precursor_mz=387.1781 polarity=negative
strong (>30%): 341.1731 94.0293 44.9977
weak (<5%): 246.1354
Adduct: [M+HCOO]-
Formula: C17H22N6O2
Smiles: Cc1nc2n(n1)CC(NC(=O)N1CCC(Oc3ccncc3)C1)CC2
Instrument: Orbitrap ID-X
Collision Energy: NCE 15
